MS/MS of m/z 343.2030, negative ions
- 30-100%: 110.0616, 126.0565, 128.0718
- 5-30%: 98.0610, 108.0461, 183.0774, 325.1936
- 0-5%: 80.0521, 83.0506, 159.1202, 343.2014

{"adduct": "[M-H]-", "formula": "C20H28N2O3", "smiles": "Cc1cccc(C2(C(=O)NCC3(C(N)=O)CCOCC3)CCCC2)c1", "instrument": "Bruker timsTOF Pro 2", "collision_energy": "40 eV", "ccs": "185.2"}
